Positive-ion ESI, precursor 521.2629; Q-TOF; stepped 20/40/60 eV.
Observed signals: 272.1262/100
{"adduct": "[2M+Na]+", "formula": "C14H19NO3", "fragments": "272.1262 C14H19NNaO3+", "rdbe": "6"}
